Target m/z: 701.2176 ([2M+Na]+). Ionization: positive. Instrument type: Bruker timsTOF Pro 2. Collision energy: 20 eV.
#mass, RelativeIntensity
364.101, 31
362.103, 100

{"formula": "C19H18ClN3O"}
